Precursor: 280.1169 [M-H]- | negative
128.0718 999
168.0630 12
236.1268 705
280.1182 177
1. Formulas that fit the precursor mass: C12H18F3NO3 (+1.1 ppm), C15H20FNOS (-2.8 ppm), C14H19NO5 (-7.6 ppm); 18 CHNOPSFCl formulas within 10 ppm
2. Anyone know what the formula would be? C12H18F3NO3
3. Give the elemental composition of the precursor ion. C12H17F3NO3-
4. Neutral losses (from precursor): CO2 (carbon dioxide) to 236.1268
5. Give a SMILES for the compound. C(C(=O)O)C1CCCN1C(=O)CC(C)(C)C(F)(F)F
6. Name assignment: 2-[1-(4,4,4-trifluoro-3,3-dimethylbutanoyl)pyrrolidin-2-yl]acetic acid
7. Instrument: Bruker timsTOF Pro 2
8. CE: 20 eV
9. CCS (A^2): 162.8
